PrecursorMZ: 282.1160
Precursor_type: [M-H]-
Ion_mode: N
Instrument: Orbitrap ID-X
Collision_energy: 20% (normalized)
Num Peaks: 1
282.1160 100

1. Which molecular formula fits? C15H14FN5
